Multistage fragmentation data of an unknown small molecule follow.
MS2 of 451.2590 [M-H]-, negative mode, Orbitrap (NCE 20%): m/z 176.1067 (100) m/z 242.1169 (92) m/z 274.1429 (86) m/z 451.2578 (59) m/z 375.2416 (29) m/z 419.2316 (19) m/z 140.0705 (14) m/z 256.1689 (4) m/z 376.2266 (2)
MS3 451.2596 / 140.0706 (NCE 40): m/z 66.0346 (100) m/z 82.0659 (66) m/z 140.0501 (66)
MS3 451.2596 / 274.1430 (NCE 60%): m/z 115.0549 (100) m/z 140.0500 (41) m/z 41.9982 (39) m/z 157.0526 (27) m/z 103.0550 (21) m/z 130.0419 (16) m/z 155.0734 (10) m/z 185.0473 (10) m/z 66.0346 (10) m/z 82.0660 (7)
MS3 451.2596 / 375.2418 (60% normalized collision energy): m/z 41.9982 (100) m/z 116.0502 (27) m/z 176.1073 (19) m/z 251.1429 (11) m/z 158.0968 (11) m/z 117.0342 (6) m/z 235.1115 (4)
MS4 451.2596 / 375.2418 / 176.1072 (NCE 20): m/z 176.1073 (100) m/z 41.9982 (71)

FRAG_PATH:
C27H35N2O4-, minus C11H15NO gives C16H20NO3-
{"formula": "C27H36N2O4", "smiles": "COC(=O)C(CC(C)C)NC(=O)C(Cc1ccccc1)NC(=O)c1ccc(C(C)(C)C)cc1"}
